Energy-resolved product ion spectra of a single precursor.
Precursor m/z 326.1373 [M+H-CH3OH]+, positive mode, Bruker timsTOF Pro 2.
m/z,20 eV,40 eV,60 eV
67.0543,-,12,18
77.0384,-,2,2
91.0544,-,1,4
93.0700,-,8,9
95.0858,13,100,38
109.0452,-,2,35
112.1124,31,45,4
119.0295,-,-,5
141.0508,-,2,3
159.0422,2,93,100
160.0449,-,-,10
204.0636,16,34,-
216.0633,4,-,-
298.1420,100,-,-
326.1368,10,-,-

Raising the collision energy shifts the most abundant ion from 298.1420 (C16H19F3NO+) to 159.0422 (C8H6F3+).
1. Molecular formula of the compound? C18H22F3NO3
2. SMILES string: c1cc(CC(=O)NCC2(C(=O)OC)CCCCC2)ccc1C(F)(F)F
